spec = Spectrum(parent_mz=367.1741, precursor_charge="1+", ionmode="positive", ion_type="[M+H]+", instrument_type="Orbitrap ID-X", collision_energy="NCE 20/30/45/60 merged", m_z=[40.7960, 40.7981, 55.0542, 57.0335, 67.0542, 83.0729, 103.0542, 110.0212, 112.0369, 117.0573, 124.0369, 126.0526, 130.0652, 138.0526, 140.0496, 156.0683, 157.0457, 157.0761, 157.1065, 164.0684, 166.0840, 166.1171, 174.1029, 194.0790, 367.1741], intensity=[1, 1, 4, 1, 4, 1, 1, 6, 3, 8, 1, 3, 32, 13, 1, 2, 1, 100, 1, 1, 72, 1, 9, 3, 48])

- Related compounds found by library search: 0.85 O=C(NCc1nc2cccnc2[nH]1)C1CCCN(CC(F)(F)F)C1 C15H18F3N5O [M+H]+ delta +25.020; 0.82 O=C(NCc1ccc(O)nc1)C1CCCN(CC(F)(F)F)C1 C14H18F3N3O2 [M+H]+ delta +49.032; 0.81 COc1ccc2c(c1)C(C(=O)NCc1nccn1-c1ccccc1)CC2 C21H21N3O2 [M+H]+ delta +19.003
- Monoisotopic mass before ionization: 366.1667
- Neutral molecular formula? C18H21F3N4O
- Neutral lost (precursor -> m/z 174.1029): C8H10F3NO
- SMILES: C1CCC(C(=O)NCc2ccccc2-n2cccn2)CN1CC(F)(F)F
